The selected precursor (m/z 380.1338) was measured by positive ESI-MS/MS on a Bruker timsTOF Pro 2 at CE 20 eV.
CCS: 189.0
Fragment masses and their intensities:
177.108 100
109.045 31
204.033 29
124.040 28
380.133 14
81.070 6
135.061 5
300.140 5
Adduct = [M+H]+
Formula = C19H22FNO4S
Smiles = CS(=O)(=O)Cc1ccc(C(=O)NC(c2ccccc2F)C2CCCC2)o1
